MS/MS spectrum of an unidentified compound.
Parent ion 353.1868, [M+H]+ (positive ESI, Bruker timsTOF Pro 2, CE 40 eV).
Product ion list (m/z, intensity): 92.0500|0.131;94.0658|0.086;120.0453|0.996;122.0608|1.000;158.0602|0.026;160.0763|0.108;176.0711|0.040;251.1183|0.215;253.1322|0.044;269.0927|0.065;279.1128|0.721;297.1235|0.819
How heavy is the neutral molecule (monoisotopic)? 352.1787
Report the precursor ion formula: C21H25N2O3+
Which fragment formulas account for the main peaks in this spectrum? 297.1235 C17H17N2O3+; 279.1128 C17H15N2O2+; 251.1183 C16H15N2O+; 122.0608 C7H8NO+; 120.0453 C7H6NO+
Which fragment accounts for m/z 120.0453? C7H6NO+
What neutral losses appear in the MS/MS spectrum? C4H8 (butene) to 297.1235
What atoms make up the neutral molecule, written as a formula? C21H24N2O3
RDBE: 11
Q: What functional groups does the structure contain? ester, amide, benzene ring, pyridine
Inferred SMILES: CC(C)(C)OC(=O)c1ccc2c(c1)CCCN2C(=O)c1ccc(C)nc1
